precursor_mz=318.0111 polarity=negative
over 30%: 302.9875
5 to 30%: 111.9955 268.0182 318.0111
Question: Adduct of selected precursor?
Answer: [M-H]-
Question: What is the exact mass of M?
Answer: 319.0182
Question: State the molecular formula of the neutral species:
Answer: C14H10ClN3O2S
Question: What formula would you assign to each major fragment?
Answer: 302.9875 C13H6ClN3O2S-; 268.0182 C13H6N3O2S-; 111.9955 C5H3ClN-
Question: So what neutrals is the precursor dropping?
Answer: CH3 (a methyl radical) to 302.9875
Question: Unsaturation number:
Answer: 11
Question: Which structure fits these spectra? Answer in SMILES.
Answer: c12ccc(OC)cc1sc(NC(=O)c1cccnc1Cl)n2
Question: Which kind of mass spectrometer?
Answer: Orbitrap ID-X
Question: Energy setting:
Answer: 30% (normalized)
